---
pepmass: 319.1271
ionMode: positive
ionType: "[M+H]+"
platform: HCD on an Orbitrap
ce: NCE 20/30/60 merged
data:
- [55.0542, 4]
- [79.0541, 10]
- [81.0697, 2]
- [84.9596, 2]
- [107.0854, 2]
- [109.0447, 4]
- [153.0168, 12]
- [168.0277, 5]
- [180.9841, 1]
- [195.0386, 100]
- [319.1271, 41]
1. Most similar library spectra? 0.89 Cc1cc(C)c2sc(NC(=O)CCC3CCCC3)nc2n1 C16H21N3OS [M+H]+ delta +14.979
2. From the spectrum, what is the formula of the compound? C17H19FN2OS
3. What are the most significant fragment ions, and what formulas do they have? 195.0386 C9H8FN2S+, 109.0447 C7H6F+, 79.0541 C6H7+
4. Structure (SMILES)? O=C(CCC1CCCC1)Nc1nc(-c2ccc(F)cc2)cs1
5. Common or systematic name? 3-cyclopentyl-N-[4-(4-fluorophenyl)-1,3-thiazol-2-yl]propanamide
